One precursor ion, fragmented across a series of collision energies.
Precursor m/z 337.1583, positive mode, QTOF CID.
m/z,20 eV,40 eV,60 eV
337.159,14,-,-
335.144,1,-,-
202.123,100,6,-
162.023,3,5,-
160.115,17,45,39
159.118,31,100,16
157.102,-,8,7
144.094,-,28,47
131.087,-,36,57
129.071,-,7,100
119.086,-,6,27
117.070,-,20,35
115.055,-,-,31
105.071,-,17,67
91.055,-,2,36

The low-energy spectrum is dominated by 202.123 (C13H16NO+), the high-energy spectrum by 129.071 (C10H9+).
- What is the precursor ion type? [M+H]+
- Assigned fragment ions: 202.123 C13H16NO+; 159.118 C12H15+; 144.094 C11H12+; 131.087 C10H11+; 129.071 C10H9+; 119.086 C9H11+; 117.070 C9H9+; 115.055 C9H7+
- Suggest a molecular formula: C17H24N2O3S
- Which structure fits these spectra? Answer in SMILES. CC(C)c1cccc2c1CCN(C(=O)N1CCS(=O)(=O)CC1)C2
- Putative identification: 4-[5-(propan-2-yl)-1,2,3,4-tetrahydroisoquinoline-2-carbonyl]-1lambda6-thiomorpholine-1,1-dione
